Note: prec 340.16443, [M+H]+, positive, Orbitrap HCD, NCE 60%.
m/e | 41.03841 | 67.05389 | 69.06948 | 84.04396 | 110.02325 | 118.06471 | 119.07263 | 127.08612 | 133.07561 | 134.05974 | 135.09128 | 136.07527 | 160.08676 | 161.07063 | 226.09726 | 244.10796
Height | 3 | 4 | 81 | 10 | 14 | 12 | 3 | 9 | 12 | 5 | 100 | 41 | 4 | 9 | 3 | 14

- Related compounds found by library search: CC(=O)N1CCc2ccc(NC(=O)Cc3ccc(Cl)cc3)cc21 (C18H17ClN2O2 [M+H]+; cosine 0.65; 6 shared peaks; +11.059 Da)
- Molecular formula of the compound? C19H21N3O3
- SMILES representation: Cc1oncc1C(=O)Nc1ccc2c(c1)N(C(=O)C1CCCC1)CC2
